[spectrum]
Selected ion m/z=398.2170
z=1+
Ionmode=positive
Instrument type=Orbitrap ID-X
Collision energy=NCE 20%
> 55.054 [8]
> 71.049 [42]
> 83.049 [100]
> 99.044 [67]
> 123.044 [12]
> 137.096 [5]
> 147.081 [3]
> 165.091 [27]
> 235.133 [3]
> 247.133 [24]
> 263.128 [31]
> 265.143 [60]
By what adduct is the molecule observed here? [M+NH4]+
Elemental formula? C20H28O7
What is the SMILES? C1(CO)=CC(OC(=O)C(C)=CC)C(C(C)C)C(OC(=O)C(C)=CCO)C1=O
